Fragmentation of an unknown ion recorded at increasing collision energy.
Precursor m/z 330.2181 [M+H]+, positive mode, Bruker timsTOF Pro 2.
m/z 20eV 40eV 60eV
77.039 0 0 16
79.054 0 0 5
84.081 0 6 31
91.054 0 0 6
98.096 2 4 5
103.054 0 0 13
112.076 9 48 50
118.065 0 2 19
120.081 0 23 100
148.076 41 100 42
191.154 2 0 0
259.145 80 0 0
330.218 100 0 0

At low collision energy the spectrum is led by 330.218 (C19H28N3O2+); at high energy, 120.081 (C8H10N+) takes over.
{"fragments": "259.145 C15H19N2O2+, 148.076 C9H10NO+, 120.081 C8H10N+, 118.065 C8H8N+, 112.076 C6H10NO+, 103.054 C8H7+, 84.081 C5H10N+, 77.039 C6H5+", "formula": "C19H27N3O2", "smiles": "CN1C(=O)CCCC1C(=O)N(CCN1CCCC1)c1ccccc1", "name": "1-methyl-6-oxo-N-phenyl-N-[2-(pyrrolidin-1-yl)ethyl]piperidine-2-carboxamide"}
